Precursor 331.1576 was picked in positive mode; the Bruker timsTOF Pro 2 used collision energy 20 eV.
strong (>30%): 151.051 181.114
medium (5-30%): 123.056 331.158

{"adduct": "[M+H]+", "formula": "C17H19FN4O2", "fragments": "181.114 C10H14FN2+, 151.051 C7H7N2O2+", "smiles": "Cc1ccc(=O)n(CC(=O)N2CCN(c3ccccc3F)CC2)n1"}
